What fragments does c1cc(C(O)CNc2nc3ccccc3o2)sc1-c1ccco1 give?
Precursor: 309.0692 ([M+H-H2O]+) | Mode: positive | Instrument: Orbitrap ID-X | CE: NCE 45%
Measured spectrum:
(216.0350, 100), (176.0289, 81), (280.0423, 56), (147.0261, 43), (175.0211, 43), (217.0189, 25), (309.0689, 25), (252.0473, 15)
